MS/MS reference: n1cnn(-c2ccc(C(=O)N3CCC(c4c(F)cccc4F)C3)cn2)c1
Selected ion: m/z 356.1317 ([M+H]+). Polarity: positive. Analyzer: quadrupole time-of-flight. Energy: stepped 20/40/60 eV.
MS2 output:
strong (>30%): 356.1326 [C18H16F2N5O+] 329.1216 148.0511
medium (5-30%): 182.0783 [C10H10F2N+] 167.0673 [C10H9F2+] 127.0361 [C7H5F2+] 78.0348
weak (<5%): 106.0295 [C6H4NO+] 95.0245
CCS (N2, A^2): 193.9
